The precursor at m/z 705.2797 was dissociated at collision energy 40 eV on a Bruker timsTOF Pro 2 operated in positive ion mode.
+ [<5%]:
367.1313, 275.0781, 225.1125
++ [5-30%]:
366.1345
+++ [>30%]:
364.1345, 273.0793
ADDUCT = [2M+Na]+
NEUTRAL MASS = 341.1449
FORMULA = C20H23NO2S
FRAGMENTS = 364.1345 C20H23NNaO2S+
